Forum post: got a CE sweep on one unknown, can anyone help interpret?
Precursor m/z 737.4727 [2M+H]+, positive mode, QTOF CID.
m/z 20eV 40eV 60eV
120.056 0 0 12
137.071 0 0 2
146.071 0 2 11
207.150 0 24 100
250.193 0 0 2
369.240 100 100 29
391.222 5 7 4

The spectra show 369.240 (C20H29N6O+) as the strongest signal at low energy, with 207.150 (C12H19N2O+) taking its place at high energy.
FRAGMENTS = 369.240 C20H29N6O+, 207.150 C12H19N2O+, 146.071 C8H8N3+, 120.056 C6H6N3+
FORMULA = C20H28N6O
SMILES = CC(C)CCn1ncc(C(=O)NC(C)c2nnc3ccccn23)c1C(C)C
